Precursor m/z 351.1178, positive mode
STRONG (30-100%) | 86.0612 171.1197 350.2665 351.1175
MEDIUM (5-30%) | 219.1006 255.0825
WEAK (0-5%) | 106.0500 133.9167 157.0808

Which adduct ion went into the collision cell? [M+H]+
Neutral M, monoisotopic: 350.1100
What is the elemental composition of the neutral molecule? C17H19FN2O3S
In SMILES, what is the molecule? c1(CN2CCCc3ccc(S(N)(=O)=O)cc32)ccc(OC)c(F)c1
Which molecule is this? 1-[(3-fluoro-4-methoxyphenyl)methyl]-1,2,3,4-tetrahydroquinoline-7-sulfonamide
Instrument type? Bruker timsTOF Pro 2
Collision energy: 20 eV
CCS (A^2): 249.3
